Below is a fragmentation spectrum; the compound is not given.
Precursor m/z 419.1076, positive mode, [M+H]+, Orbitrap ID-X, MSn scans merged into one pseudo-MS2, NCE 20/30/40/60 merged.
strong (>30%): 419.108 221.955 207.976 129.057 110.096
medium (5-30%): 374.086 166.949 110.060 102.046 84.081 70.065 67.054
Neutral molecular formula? C19H23BrN4O2. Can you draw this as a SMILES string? NC(=O)C1CCCN1C1CCN(C(=O)c2cc3c(Br)cccc3[nH]2)CC1.
